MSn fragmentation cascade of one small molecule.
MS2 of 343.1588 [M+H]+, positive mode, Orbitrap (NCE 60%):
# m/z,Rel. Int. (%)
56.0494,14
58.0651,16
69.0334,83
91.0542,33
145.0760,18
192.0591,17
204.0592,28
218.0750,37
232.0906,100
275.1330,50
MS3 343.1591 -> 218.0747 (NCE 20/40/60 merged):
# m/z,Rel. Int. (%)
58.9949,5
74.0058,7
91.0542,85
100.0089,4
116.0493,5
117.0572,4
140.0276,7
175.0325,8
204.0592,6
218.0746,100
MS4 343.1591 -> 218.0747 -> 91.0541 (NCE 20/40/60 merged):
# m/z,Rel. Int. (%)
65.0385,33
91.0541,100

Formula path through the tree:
C18H23N4OS+ -(C7H11NO)-> C11H12N3S+ -(C4H5N3S)-> C7H7+
formula: C18H22N4OS
smiles: O=C(C1CC1)N1CCCN(c2nnc(Cc3ccccc3)s2)CC1
